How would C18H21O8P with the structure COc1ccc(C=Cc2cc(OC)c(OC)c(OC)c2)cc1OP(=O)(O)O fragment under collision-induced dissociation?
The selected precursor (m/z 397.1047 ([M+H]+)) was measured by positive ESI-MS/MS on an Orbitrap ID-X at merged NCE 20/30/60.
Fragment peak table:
TALL (> 30 %): 137.0596 [C8H9O2+], 165.0700, 181.0649, 182.0728, 184.9999 [C7H6O4P+], 199.0155 [C8H8O4P+], 210.0680, 211.0757, 225.0915, 227.0707, 239.0708, 243.1020, 253.0863 [C16H13O3+], 257.1177 [C16H17O3+], 271.0971 [C16H15O4+], 285.1129 [C17H17O4+], 337.0843 [C16H18O6P+], 350.0557 [C16H15O7P+], 365.0789 [C17H18O7P+], 397.1056 [C18H22O8P+]
